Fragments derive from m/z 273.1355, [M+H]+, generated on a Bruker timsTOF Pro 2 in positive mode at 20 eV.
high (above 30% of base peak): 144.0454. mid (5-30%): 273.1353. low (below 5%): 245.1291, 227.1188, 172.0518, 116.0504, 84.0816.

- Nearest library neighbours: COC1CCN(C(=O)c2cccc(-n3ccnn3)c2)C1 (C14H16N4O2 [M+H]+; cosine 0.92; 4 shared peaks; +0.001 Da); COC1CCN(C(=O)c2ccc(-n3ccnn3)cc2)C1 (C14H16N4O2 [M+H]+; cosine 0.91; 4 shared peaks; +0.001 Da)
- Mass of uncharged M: 272.1273
- Formula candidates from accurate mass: C8H22Cl2N6 (-0.3 ppm), C11H17FN4O3 (-0.9 ppm), C14H16N4O2 (+3.3 ppm), C11H20ClF3N2 (+5.6 ppm), C9H17ClN8 (+6.4 ppm); 19 CHNOPSFCl formulas within 10 ppm
- Formula: C14H16N4O2
- What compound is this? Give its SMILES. O=C(c1ccc(-n2ccnn2)cc1)N1CCCC1CO
- Identified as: {1-[4-(1H-1,2,3-triazol-1-yl)benzoyl]pyrrolidin-2-yl}methanol
